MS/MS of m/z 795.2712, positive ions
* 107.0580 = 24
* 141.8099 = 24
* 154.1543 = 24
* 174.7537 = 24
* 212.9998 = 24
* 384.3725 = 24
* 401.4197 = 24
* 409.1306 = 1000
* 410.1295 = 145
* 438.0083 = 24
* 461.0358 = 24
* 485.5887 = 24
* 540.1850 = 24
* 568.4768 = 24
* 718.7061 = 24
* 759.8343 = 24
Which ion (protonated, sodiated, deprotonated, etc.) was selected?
[2M+Na]+
Suggest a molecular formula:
C19H22N4O3S
Fragment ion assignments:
409.1306 C19H22N4NaO3S+
Functional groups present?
amide, furan, thiophene, pyrimidine
Candidate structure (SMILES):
C(CNC(=O)C(C)C)NC(=O)c1sc2nc(-c3ccco3)nc(C)c2c1C
Putative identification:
N-(2-{[2-(furan-2-yl)-4,5-dimethylthieno[2,3-d]pyrimidin-6-yl]formamido}ethyl)-2-methylpropanamide
MS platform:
Bruker timsTOF Pro 2
Which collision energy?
60 eV
CCS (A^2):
270.6
